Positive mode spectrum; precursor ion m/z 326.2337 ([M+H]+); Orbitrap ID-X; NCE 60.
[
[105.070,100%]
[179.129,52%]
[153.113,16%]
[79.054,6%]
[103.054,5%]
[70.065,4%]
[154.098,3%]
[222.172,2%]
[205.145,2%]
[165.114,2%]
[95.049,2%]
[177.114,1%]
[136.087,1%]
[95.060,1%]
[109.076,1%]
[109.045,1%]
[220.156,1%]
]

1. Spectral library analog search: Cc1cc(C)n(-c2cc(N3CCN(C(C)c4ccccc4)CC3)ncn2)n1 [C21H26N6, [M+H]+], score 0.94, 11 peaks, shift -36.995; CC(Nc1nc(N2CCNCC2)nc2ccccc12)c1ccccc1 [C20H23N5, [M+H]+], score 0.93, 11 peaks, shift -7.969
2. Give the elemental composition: C19H27N5
3. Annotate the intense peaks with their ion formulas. 179.129 C9H15N4+, 153.113 C7H13N4+, 105.070 C8H9+
4. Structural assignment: Cc1cc(N(C)C)nc(N2CCN(C(C)c3ccccc3)CC2)n1
